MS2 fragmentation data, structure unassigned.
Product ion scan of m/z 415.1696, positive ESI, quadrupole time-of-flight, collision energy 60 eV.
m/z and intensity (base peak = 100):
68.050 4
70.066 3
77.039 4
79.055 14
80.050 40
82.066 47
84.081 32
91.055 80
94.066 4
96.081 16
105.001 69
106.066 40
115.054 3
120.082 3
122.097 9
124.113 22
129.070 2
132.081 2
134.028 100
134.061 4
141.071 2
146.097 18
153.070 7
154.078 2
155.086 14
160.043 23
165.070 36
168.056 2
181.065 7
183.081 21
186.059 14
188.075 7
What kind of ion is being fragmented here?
[M+H]+
What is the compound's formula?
C22H26N2O4S
functional_groups:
amide; sulfonamide; benzene ring; piperidine
Can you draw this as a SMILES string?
O=C(NC1CCN(S(=O)(=O)C2CC2)CC1)C(Oc1ccccc1)c1ccccc1
